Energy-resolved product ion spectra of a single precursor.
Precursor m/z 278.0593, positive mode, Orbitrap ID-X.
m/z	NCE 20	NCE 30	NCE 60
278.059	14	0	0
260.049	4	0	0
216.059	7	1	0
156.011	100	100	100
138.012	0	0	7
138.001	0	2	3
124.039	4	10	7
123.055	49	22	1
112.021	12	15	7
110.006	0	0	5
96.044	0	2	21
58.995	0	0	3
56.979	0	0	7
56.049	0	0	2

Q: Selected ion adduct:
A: [M+H]+
Q: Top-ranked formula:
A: C12H11N3O3S
Q: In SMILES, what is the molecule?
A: O=C(O)c1csc(CCNC(=O)c2ccccn2)n1
